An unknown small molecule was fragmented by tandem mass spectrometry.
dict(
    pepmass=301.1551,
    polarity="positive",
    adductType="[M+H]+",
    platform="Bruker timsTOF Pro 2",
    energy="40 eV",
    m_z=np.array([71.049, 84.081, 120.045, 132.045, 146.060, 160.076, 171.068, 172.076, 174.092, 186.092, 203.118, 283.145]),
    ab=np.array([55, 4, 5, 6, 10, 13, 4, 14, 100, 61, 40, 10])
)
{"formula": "C17H20N2O3", "smiles": "O=C(C1CCCO1)N1CCCC(c2nc3ccccc3o2)C1"}
